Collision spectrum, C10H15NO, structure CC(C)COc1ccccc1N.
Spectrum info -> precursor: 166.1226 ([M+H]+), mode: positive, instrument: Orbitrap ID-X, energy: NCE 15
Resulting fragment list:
57.0696 40 C4H9+
110.0597 100 C6H8NO+
166.1227 19 C10H16NO+
